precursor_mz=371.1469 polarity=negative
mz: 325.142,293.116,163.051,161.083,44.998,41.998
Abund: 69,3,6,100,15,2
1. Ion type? [M+HCOO]-
2. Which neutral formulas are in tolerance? C16H18N6O2 (-1.3 ppm), C11H18F4N6O (+2.7 ppm), C15H22N2O6 (+2.8 ppm), C9H23FN8S2 (+4.9 ppm), C24H19F (+5.0 ppm); 24 CHNOPSFCl formulas within 5 ppm
3. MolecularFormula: C16H18N6O2
4. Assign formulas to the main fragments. 325.142 C16H17N6O2-, 163.051 C8H7N2O2-, 161.083 C8H9N4-
5. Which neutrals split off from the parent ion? CH2O2 (formic acid from the adduct) to 325.142
6. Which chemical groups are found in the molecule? methoxy, urea, pyridine, pyrazole
7. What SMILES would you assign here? COc1ncccc1CNC(=O)Nc1cnc2c(c1)c(C)nn2C
8. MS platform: Orbitrap ID-X
9. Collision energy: NCE 20
